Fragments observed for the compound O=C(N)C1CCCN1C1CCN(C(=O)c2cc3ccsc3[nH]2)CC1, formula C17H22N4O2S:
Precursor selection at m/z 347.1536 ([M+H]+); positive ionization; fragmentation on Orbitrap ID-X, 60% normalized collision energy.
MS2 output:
BEGIN PEAKS
55.054(0.07) <C4H7+>
56.049(0.10) <C3H6N+>
67.054(0.06) <C5H7+>
70.065(0.31) <C4H8N+>
84.080(0.43) <C5H10N+>
94.995(0.03)
98.096(0.03) <C6H12N+>
110.096(0.30) <C7H12N+>
115.086(0.22) <C5H11N2O+>
122.006(0.10) <C6H4NS+>
136.022(0.16)
150.001(1.00) <C7H4NOS+>
END PEAKS
